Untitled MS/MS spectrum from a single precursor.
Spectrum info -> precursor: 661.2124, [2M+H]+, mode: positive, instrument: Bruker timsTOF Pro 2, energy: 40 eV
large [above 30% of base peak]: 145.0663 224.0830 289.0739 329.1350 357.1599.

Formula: C17H18N2O3S
Name: N-(2-methanesulfonamidophenyl)-2,3-dihydro-1H-indene-4-carboxamide
Smiles: c12cccc(C(=O)Nc3ccccc3NS(C)(=O)=O)c1CCC2
